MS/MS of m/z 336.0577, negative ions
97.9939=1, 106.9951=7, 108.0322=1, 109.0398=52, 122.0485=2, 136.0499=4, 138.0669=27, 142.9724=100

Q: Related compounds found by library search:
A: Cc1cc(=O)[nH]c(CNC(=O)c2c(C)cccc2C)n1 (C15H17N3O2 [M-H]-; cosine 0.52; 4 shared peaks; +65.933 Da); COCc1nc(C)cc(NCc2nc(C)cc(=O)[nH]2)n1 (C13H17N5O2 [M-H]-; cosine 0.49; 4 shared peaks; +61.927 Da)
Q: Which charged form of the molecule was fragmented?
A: [M-H]-
Q: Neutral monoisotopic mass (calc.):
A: 337.0652
Q: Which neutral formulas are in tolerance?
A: C15H16ClN3O2S (-0.6 ppm), C11H14F2N3O5P (+3.2 ppm), C11H9F2N9S (-5.9 ppm); 96 CHNOPSFCl formulas within 10 ppm
Q: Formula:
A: C15H16ClN3O2S
Q: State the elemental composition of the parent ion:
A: C15H15ClN3O2S-
Q: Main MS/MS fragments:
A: 142.9724 C6H4ClS-; 138.0669 C6H8N3O-; 136.0499 C6H6N3O-; 109.0398 C5H5N2O-; 106.9951 C6H3S-
Q: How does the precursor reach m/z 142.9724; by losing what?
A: C9H11N3O2
Q: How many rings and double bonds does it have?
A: 9
Q: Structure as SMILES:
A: Cc1cc(=O)[nH]c(CNC(=O)C(C)Sc2ccccc2Cl)n1
Q: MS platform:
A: Bruker timsTOF Pro 2
Q: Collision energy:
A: 60 eV
Q: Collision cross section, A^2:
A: 185.0
